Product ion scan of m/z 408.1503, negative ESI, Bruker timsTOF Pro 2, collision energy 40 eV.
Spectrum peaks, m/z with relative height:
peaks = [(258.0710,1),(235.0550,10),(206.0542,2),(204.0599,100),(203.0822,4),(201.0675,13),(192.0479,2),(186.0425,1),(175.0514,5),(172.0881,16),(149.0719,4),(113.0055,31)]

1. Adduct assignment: [M-H]-
2. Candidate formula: C21H23N5O2S
3. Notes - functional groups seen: amide; thioether; benzene ring
4. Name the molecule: 2-[(4-benzyl-5-methyl-4H-1,2,4-triazol-3-yl)sulfanyl]-N-(4-acetamidophenyl)propanamide
5. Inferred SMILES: c1cc(NC(=O)C(C)Sc2nnc(C)n2Cc2ccccc2)ccc1NC(C)=O
